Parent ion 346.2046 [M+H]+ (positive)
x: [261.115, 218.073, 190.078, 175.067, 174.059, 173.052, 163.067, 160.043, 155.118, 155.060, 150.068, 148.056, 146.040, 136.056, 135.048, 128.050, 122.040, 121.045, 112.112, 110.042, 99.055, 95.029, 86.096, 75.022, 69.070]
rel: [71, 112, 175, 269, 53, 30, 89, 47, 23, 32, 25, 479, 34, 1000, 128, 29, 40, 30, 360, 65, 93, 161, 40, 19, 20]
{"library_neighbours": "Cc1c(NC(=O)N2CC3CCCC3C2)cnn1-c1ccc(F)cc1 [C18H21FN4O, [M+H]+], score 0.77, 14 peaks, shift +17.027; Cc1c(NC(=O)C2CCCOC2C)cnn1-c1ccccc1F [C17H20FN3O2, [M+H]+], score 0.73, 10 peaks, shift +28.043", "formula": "C18H24FN5O", "fragments": "190.078 C10H9FN3+; 175.067 C10H8FN2+; 112.112 C7H14N+", "name": "1-[1-(4-fluorophenyl)-5-methyl-1H-pyrazol-4-yl]-3-[2-(3-methylpyrrolidin-1-yl)ethyl]urea", "smiles": "Cc1c(NC(=O)NCCN2CCC(C)C2)cnn1-c1ccc(F)cc1", "instrument": "Bruker timsTOF Pro 2", "collision_energy": "60 eV", "ccs": "191.8"}
